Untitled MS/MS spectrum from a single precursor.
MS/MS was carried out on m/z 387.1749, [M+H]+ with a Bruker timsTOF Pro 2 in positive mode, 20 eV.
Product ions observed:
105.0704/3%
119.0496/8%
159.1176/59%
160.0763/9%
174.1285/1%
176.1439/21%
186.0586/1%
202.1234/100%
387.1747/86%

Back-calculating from [M+H]+, 387.1749 - 1.0073 yields a neutral mass of 386.1676 Da.
Taking C21H26N2O3S from the 99 candidates at 10 ppm (+3.1 ppm error, RDBE 10).
Breaking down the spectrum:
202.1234 C13H16NO+, loss of C8H11NO2S
176.1439 C12H18N+, loss of C9H9NO3S
160.0763 C10H10NO+, loss of C11H17NO2S
159.1176 C12H15+, loss of C9H12N2O3S
119.0496 C8H7O+, loss of C13H20N2O2S
Interpreted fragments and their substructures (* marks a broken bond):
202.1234 *C(=O)N1CC(c2ccc(C)cc2)CC1C
176.1439 *N1CC(c2ccc(C)cc2)CC1C
159.1176 *CC(CC(*)C)c1ccc(C)cc1
The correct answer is N-[(2-methanesulfonylphenyl)methyl]-2-methyl-4-(4-methylphenyl)pyrrolidine-1-carboxamide, C21H26N2O3S, SMILES Cc1ccc(C2CC(C)N(C(=O)NCc3ccccc3S(C)(=O)=O)C2)cc1.
